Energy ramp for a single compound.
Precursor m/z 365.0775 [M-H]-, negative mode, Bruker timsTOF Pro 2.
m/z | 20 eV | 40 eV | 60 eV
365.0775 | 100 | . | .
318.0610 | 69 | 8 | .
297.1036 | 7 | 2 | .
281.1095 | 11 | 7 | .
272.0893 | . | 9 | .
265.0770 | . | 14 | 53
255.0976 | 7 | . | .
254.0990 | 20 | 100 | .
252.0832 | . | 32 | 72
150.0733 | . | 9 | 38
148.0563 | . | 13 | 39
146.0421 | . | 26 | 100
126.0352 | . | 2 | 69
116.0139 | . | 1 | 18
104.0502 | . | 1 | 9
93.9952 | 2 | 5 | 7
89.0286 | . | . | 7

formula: C17H16F2N2O3S
smiles: CNS(=O)(=O)c1cc(C(=O)N2CCCc3cc(F)ccc32)ccc1F
